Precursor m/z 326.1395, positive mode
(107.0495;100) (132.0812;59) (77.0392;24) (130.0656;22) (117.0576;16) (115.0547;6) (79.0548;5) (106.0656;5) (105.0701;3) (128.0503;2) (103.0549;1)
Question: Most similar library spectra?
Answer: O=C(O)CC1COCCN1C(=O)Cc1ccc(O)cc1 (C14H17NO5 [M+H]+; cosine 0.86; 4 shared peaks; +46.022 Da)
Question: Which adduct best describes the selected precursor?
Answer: [M+H]+
Question: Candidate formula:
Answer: C19H19NO4
Question: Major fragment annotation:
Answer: 132.0812 C9H10N+, 130.0656 C9H8N+, 117.0576 C8H7N+, 107.0495 C7H7O+, 77.0392 C6H5+
Question: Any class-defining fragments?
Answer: 107.0495 = hydroxybenzyl; 77.0392 = phenyl
Question: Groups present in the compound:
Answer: carboxylic acid, amide, phenol, benzene ring
Question: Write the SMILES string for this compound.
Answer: O=C(O)CC1CCN(C(=O)Cc2ccc(O)cc2)c2ccccc21
Question: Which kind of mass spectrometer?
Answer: Bruker timsTOF Pro 2
Question: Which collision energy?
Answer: 60 eV
Question: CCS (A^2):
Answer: 174.7
